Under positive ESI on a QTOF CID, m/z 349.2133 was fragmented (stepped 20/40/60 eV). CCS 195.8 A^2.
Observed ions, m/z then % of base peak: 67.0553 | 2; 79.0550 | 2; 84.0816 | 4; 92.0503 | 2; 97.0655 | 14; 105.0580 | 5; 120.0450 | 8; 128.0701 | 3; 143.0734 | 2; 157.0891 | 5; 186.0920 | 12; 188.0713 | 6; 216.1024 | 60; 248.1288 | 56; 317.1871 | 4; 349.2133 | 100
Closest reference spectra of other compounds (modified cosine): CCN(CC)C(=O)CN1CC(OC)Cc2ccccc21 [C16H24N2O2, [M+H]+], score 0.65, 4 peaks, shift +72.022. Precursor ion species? [M+H]+. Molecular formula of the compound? C19H28N2O4. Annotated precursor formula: C19H29N2O4+. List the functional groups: amide, alcohol, methoxy, aniline nitrogen, benzene ring, piperidine. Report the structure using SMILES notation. C1CN(C(=O)c2ccc(NCC3(OC)CCOCC3)cc2)CCC1O.
